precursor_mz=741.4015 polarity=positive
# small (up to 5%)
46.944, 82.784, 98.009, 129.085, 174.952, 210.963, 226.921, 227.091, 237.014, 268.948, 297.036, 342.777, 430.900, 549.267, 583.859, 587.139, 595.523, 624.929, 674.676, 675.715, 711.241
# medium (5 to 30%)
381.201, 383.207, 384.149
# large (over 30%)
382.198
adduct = [2M+Na]+
neutral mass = 359.2070
formula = C17H25N7O2
rdbe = 9
smiles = CCn1nnc(C)c1C(=O)NCC1CC(OC)CN1c1cc(C)ncn1
instrument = Bruker timsTOF Pro 2
collision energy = 20/40/60 eV combined
ccs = 265.3
